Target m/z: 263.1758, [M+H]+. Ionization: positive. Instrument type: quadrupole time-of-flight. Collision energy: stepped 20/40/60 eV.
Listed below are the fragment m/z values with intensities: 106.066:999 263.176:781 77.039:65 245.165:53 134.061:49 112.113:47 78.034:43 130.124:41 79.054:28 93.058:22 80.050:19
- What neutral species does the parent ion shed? H2O (water) to 245.165
- Which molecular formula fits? C15H22N2O2
- What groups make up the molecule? amide; alcohol; pyridine; piperidine
- Molecule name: 1-[4-(1-hydroxyethyl)piperidin-1-yl]-3-(pyridin-4-yl)propan-1-one
- Tentative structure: C(=O)(CCc1ccncc1)N1CCC(C(C)O)CC1
